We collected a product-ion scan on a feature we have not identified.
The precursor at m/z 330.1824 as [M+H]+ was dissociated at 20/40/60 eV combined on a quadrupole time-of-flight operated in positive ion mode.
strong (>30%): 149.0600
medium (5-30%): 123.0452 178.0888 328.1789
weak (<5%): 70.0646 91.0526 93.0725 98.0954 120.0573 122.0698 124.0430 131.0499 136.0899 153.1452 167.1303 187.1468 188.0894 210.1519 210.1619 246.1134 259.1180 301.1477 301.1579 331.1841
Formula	C18H23N3O3
Name	[(2,3-dihydro-1,4-benzodioxin-6-yl)methyl]({[2-(1-methyl-1H-pyrazol-4-yl)oxolan-3-yl]methyl})amine
Smiles	Cn1cc(C2OCCC2CNCc2ccc3c(c2)OCCO3)cn1
